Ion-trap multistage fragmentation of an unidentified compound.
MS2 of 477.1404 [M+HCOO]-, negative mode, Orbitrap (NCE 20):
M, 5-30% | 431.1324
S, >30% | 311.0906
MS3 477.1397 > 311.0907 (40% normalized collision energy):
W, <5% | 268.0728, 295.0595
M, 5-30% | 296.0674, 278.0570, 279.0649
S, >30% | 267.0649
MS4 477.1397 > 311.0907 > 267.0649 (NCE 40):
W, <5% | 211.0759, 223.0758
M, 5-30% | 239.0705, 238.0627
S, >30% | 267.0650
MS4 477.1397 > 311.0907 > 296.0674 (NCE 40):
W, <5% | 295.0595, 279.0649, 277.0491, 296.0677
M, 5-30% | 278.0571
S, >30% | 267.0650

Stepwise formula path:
C23H25O11- -(C5H10O6)-> C18H15O5- -(C2H4O)-> C16H11O4-
C23H25O11- -(C5H10O6)-> C18H15O5- -(CH3)-> C17H12O5-
Formula: C22H24O9
Smiles: O1C(CO)C(O)C(O)C(O)C1C1c2cc(C)cc(O)c2C(=O)c2c1ccc(O)c2OC
Name: Homonataloin B
Reported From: Aloe jacksonii, Aloe speciosa, Aloe kedongensis, Aloe elgonica and others
